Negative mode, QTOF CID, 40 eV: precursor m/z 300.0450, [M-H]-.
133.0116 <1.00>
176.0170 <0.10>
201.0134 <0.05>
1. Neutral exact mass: 301.0521
2. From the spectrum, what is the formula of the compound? C14H11N3O3S
3. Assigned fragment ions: 176.0170 C9H6NOS-; 133.0116 C8H5S-
4. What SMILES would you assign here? O=C(O)Cn1ccc(NC(=O)c2cc3ccccc3s2)n1
5. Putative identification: 2-[3-(1-benzothiophene-2-amido)-1H-pyrazol-1-yl]acetic acid
